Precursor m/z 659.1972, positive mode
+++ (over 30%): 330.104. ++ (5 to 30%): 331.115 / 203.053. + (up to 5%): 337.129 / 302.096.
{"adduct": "[2M+H]+", "neutral_mass": "329.0946", "formula": "C15H15N5O2S", "precursor_ion": "C30H31N10O4S2+", "smiles": "COc1ccc(-c2csc(CNC(=O)Cn3cnnn3)c2)cc1", "instrument": "Bruker timsTOF Pro 2", "collision_energy": "20 eV", "ccs": "235.7"}
